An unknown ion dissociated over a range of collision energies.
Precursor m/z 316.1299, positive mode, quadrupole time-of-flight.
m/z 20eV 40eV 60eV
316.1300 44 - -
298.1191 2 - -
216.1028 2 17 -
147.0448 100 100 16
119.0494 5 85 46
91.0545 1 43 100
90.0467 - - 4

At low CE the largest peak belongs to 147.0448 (C9H7O2+); by high CE, 91.0545 (C7H7+) is largest.
Question: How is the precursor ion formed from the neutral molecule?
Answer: [M+H]+
Question: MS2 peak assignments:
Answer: 216.1028 C13H14NO2+, 147.0448 C9H7O2+, 119.0494 C8H7O+, 91.0545 C7H7+
Question: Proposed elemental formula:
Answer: C16H17N3O4
Question: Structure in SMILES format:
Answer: O=C(NC1COCC1Oc1cn[nH]c1)c1ccc2c(c1)COC2
